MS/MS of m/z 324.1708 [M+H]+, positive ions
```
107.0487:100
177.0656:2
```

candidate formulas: C19H21N3O2 (+0.5 ppm), C11H22F5N3O2 (+0.9 ppm), C9H19F2N9O2 (+1.7 ppm), C14H21F4N3O (+4.5 ppm); 14 CHNOPSFCl formulas within 5 ppm
formula: C19H21N3O2
fragments: 107.0487 C7H7O+
groups: amide, benzene ring, pyridine, imidazole
smiles: Cc1ccn2cc(C(=O)NCc3ccc(OC(C)C)cc3)nc2c1
name: 7-METHYL-N-{[4-(PROPAN-2-YLOXY)PHENYL]METHYL}IMIDAZO[1,2-A]PYRIDINE-2-CARBOXAMIDE
instrument: Orbitrap ID-X
collision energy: NCE 60
